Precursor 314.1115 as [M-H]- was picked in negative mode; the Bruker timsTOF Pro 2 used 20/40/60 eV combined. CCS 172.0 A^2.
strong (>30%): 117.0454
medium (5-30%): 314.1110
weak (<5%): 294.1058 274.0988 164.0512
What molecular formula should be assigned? C17H15F2N3O. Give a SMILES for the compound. CC(Cn1ncc2ccccc21)C(=O)Nc1ccc(F)cc1F. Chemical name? N-(2,4-difluorophenyl)-3-(1H-indazol-1-yl)-2-methylpropanamide.
